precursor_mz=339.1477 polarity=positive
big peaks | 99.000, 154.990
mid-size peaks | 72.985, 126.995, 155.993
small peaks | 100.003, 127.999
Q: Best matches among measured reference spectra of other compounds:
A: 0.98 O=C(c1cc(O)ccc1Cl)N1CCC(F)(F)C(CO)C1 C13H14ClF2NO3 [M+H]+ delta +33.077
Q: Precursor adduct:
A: [M+H]+
Q: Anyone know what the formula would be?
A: C17H23ClN2O3
Q: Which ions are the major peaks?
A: 154.990 C7H4ClO2+; 126.995 C6H4ClO+; 99.000 C5H4Cl+
Q: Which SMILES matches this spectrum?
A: CC(C)Oc1ccc(C(=O)N2CCC(C)(C(=O)NC)C2)c(Cl)c1
Q: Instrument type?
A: Bruker timsTOF Pro 2
Q: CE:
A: 60 eV
Q: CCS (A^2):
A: 183.0
